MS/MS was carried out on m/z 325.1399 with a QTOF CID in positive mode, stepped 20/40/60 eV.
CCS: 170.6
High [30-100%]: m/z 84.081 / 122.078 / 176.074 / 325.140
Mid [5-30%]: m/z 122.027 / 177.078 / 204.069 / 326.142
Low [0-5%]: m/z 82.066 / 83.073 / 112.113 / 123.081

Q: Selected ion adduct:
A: [M+H]+
Q: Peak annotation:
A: 176.074 C7H14NO2S+; 122.078 C5H10F2N+; 84.081 C5H10N+
Q: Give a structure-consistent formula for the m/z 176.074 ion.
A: C7H14NO2S+
Q: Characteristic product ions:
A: 84.081 = tetrahydropyridinium (piperidine type)
Q: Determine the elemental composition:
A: C13H22F2N2O3S
Q: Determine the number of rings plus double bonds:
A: 3
Q: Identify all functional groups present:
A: amide, sulfonamide, piperidine
Q: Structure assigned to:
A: 3-[3-(2,2-difluoroethyl)azetidine-1-carbonyl]-1-(ethanesulfonyl)piperidine
Q: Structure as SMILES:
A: CCS(=O)(=O)N1CCCC(C(=O)N2CC(CC(F)F)C2)C1
